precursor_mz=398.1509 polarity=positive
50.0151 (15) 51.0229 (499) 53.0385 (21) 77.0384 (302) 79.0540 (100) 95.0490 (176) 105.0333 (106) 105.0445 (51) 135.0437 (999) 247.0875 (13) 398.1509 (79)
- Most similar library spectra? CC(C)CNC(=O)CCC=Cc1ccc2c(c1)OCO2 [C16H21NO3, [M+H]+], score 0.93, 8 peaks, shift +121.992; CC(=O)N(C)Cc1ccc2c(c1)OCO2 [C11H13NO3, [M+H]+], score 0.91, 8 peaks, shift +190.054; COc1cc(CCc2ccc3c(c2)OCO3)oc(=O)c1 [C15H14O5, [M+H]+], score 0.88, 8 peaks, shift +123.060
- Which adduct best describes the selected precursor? [M+H]+
- Formula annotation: C21H20FN3O4
- Assign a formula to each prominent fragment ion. 135.0437 C8H7O2+; 95.0490 C6H7O+; 77.0384 C6H5+
- Deduced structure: c1cc2c(cc1CNC(=O)c1nn(-c3ccc(F)cc3)cc1OCCC)OCO2
- Instrument: Orbitrap ID-X, MSn scans merged into one pseudo-MS2
- Which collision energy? stepped or merged NCE 15/20/40/60
